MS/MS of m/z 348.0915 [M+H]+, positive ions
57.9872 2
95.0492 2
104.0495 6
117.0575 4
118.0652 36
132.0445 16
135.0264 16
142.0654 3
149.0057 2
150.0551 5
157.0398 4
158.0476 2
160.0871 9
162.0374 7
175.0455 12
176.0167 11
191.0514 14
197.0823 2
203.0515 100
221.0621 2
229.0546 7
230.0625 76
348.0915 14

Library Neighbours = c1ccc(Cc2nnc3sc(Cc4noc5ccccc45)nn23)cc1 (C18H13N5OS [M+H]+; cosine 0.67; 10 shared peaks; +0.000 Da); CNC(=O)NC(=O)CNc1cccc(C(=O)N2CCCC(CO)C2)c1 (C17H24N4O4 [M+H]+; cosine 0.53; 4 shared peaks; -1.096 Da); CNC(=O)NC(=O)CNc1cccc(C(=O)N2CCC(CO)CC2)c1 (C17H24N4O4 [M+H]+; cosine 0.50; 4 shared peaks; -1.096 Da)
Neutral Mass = 347.0841
Formula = C18H13N5OS
Fragments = 229.0546 C11H9N4S+, 132.0445 C8H6NO+, 104.0495 C7H6N+
Groups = benzene ring
Smiles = Cc1cccc(-c2nnc3sc(Cc4noc5ccccc45)nn23)c1
Name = 3-{[3-(3-methylphenyl)[1,2,4]triazolo[3,4-b][1,3,4]thiadiazol-6-yl]methyl}-1,2-benzisoxazole
Instrument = Orbitrap ID-X
Collision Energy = NCE 45
